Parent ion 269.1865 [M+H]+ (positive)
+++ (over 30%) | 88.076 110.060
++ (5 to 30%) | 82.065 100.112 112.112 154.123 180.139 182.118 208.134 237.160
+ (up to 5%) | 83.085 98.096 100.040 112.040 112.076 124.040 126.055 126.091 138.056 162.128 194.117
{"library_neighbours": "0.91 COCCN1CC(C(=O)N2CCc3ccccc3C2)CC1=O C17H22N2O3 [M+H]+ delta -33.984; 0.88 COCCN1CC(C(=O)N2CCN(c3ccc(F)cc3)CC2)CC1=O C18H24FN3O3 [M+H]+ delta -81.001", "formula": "C14H24N2O3", "rdbe": "4", "smiles": "COCCN1CC(C(=O)N2CCCC(C)C2)CC1=O", "instrument": "Bruker timsTOF Pro 2", "collision_energy": "40 eV", "ccs": "163.1"}
